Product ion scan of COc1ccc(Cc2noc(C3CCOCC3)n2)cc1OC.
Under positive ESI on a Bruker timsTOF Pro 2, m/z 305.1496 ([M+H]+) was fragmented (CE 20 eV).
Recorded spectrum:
|mass|Height|
|:-:|:-:|
|85.0650|7|
|151.0761|10|
|162.0797|3|
|193.0981|100|
|194.0825|5|
|305.1502|51|
Collision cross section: 175.3
